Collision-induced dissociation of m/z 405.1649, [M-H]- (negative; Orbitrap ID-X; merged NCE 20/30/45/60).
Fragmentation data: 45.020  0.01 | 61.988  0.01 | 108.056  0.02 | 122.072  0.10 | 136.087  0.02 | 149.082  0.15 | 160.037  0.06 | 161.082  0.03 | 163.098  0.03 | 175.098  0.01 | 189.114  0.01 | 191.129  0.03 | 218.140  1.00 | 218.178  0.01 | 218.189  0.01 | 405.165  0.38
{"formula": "C19H21F3N6O", "rdbe": "11", "smiles": "CC1CN=C2C=C(N3CCN(C(=O)Nc4ccc(C(F)(F)F)cc4)CC3)N=CN21", "name": "4-{3-METHYL-2H,3H-IMIDAZO[1,2-C]PYRIMIDIN-7-YL}-N-[4-(TRIFLUOROMETHYL)PHENYL]PIPERAZINE-1-CARBOXAMIDE"}
